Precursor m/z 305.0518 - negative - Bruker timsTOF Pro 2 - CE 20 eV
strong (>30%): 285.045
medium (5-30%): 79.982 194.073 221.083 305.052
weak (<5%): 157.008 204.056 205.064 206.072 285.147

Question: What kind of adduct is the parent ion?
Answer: [M-H]-
Question: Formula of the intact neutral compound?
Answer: C13H11FN4O2S
Question: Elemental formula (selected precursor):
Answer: C13H10FN4O2S-
Question: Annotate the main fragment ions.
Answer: 285.045 C13H9N4O2S-, 79.982 H2NO2S-
Question: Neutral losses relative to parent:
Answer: FH (hydrogen fluoride) to 285.045
Question: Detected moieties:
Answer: nitrile, sulfonamide, benzene ring, pyridine, aryl fluoride
Question: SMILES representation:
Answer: N#Cc1ccc(CNc2ncccc2S(N)(=O)=O)c(F)c1
